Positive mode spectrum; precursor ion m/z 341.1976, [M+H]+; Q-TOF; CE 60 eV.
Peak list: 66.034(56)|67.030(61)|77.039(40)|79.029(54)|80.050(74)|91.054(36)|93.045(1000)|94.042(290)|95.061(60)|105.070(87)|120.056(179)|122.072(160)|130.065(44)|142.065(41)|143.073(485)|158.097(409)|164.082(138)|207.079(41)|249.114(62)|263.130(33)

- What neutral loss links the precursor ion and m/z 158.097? C8H13N3O2
- Elemental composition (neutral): C19H24N4O2
- What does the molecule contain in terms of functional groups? amide; aniline nitrogen; benzene ring; morpholine; pyrimidine
- Top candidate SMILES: CCc1ccc(CC)c(NC(=O)c2ccnc(N3CCOCC3)n2)c1
- Name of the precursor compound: N-(2,5-diethylphenyl)-2-(morpholin-4-yl)pyrimidine-4-carboxamide
